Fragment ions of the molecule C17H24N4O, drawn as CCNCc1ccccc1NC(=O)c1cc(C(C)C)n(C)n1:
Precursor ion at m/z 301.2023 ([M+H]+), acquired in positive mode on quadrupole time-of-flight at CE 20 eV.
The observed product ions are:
+++ >30% at m/z 256.145 [C15H18N3O+].
++ 5-30% at m/z 301.202 [C17H25N4O+],106.066 [C7H8N+].
+ <5% at m/z 132.045 [C8H6NO+].
CCS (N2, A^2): 178.5
